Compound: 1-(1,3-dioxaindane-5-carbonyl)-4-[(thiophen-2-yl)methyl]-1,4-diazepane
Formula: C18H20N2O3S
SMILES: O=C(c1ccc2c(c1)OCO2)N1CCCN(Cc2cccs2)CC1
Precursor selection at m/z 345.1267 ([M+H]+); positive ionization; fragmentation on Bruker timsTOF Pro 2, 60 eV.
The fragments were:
97.0111=100[C5H5S+] 121.0289=11[C7H5O2+] 149.0241=15[C8H5O3+]
